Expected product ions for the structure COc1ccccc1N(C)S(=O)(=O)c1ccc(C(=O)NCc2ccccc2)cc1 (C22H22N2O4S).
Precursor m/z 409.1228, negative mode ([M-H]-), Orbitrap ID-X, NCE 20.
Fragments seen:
Tall	288.070; 409.123
Medium	209.085; 273.083; 276.070
Short	273.046; 341.071
